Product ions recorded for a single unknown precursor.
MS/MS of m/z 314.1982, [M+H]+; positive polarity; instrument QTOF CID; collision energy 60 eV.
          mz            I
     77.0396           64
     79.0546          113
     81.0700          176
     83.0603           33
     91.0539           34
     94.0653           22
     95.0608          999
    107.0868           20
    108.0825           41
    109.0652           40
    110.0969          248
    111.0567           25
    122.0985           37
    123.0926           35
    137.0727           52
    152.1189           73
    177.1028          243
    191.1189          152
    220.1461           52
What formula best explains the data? C17H23N5O
Structure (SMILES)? Cc1n[nH]cc1CN1CC2CCCC2(c2nnc(C3CC3)o2)C1
